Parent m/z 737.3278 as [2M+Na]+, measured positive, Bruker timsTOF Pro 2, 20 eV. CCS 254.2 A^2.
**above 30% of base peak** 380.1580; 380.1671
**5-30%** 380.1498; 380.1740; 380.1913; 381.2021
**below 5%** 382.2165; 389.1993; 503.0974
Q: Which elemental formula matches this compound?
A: C19H23N3O4
Q: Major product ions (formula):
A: 380.1580 C19H23N3NaO4+
